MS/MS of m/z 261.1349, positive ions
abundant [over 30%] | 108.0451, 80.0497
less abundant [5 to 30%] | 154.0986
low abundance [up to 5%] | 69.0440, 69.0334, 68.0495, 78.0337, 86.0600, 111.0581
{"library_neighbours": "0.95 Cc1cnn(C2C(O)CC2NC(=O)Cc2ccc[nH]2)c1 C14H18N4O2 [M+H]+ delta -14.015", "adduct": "[M+H]+", "formula": "C13H16N4O2", "smiles": "O=C(Cc1ccc[nH]1)NC1CC(O)C1n1cccn1", "instrument": "Bruker timsTOF Pro 2", "collision_energy": "40 eV", "ccs": "155.9"}
